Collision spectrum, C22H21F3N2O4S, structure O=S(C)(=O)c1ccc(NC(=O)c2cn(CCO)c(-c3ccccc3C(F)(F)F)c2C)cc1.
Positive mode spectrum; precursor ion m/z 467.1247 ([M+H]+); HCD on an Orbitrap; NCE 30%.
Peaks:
mz, Relative
210.092, 5
230.098, 3
250.104, 3
252.100, 3
270.111, 100
296.090, 22
